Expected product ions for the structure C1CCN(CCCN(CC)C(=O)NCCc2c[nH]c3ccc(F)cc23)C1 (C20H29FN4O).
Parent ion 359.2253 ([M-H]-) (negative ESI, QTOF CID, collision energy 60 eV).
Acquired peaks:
# +++ 30-100%
134.041 [C8H5FN-]; 146.042 [C9H5FN-]; 148.060 [C9H7FN-]; 160.058 [C10H7FN-]; 177.082
# ++ 5-30%
87.056 [C3H7N2O-]; 126.035 [C9H4N-]; 203.061; 203.064 [C11H8FN2O-]
# + 0-5%
158.038
CCS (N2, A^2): 184.9
